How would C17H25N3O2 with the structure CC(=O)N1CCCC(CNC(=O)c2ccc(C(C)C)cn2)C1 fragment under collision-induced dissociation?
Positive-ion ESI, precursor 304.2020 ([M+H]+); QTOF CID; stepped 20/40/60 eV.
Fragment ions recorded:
93.0702 139
98.0969 321 C6H12N+
120.0813 453 C8H10N+
140.1077 172 C8H14NO+
148.0764 96 C9H10NO+
244.1815 212 C15H22N3+
262.1917 252 C15H24N3O+
304.2027 999 C17H26N3O2+
CCS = 176.4
